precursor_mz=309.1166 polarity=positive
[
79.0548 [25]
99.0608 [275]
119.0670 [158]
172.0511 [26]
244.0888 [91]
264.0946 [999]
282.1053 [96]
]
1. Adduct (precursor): [M+H]+
2. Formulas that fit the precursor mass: C16H18ClFN2O (+0.5 ppm), C14H14F2N4O2 (+2.7 ppm), C6H19ClF2N8S (-5.4 ppm), C10H20ClF3N2O3 (-6.9 ppm); 44 CHNOPSFCl formulas within 10 ppm
3. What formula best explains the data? C14H14F2N4O2
4. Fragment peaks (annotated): 264.0946 C13H12F2N3O+, 119.0670 C6H9F2+, 99.0608 C6H8F+
5. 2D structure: NC(=O)c1ccc(-c2noc(C3CCC(F)(F)CC3)n2)cn1
6. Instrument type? Bruker timsTOF Pro 2
7. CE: 40 eV
8. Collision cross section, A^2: 174.8
